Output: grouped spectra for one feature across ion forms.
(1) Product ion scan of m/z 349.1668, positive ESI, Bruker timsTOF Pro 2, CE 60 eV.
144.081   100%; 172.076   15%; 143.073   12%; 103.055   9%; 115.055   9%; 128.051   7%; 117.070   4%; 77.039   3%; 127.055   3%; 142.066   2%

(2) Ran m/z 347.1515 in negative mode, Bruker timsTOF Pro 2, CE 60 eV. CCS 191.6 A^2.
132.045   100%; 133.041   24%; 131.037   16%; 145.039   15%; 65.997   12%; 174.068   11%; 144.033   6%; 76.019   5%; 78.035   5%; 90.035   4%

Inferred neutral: 348.1595 from 349.1668 as [M+H]+; 348.1588 from 347.1515 as [M-H]-
- Provide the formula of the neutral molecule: C20H20N4O2
- Peak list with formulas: from the [M+H]+ precursor, 172.076 C11H10NO+; 144.081 C10H10N+; 143.073 C10H9N+; 128.051 C9H6N+; 77.039 C6H5+
- Assigned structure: c1ccc2cc(Cn3nc(CC)c(CC)c(C#N)c3=O)c(=O)n(C)c2c1
- Which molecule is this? 5,6-diethyl-2-[(1-methyl-2-oxo-1,2-dihydroquinolin-3-yl)methyl]-3-oxo-2,3-dihydropyridazine-4-carbonitrile
